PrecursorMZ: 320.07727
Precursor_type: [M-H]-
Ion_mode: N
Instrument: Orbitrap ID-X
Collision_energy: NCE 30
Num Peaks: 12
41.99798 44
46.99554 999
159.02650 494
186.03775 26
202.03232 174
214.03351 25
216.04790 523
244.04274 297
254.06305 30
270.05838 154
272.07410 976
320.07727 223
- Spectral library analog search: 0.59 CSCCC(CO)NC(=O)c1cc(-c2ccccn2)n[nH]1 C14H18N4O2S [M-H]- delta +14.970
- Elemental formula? C16H19NO2S2
- Neutral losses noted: CH4S (methanethiol) to 272.07410
- Contained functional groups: amide, alcohol, thioether, benzene ring, thiophene
- Assigned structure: CSCCC(O)CNC(=O)c1ccc(-c2ccsc2)cc1
- What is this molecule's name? N-[2-hydroxy-4-(methylsulfanyl)butyl]-4-(thiophen-3-yl)benzamide
